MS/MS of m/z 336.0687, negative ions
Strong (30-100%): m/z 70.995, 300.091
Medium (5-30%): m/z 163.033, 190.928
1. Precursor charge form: [M+Cl]-
2. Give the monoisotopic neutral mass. 301.0997
3. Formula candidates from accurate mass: C14H15N5OS (-1.4 ppm), C11H13F2N5O3 (+2.2 ppm), C11H21F2NO2S2 (+3.7 ppm), C10H18ClF2N3O3 (-3.9 ppm); 16 CHNOPSFCl formulas within 5 ppm
4. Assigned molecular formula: C14H15N5OS
5. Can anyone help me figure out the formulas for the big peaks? 300.091 C14H14N5OS-; 163.033 C8H7N2S-
6. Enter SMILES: Cc1nc(-n2cccc2)sc1C(=O)NCCn1cccn1
7. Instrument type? Orbitrap ID-X
8. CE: NCE 15/20/60 merged
